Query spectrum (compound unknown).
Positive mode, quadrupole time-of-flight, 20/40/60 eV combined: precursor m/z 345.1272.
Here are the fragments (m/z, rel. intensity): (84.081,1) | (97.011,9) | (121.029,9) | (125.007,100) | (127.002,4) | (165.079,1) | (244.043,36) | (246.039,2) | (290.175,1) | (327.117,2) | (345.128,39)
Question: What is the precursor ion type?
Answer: [M+H]+
Question: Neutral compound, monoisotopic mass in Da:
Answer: 344.1195
Question: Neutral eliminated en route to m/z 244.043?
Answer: C5H11NO
Question: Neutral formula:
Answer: C18H20N2O3S
Question: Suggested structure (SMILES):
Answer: Cc1cscc1C(=O)Nc1ccc(C(=O)N2CCC(O)CC2)cc1
